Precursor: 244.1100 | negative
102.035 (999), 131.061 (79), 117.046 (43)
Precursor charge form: [M-H]-
Neutral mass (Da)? 245.1164
What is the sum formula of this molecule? C13H15N3O2
What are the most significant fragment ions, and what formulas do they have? 131.061 C8H7N2-, 117.046 C7H5N2-, 102.035 C7H4N-
Resolved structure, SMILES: c1(C#N)ccc(NCC(=O)N2CCOCC2)cc1
What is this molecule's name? 4-{[2-(morpholin-4-yl)-2-oxoethyl]amino}benzonitrile
MS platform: Bruker timsTOF Pro 2
Which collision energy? 40 eV
Collision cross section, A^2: 156.3
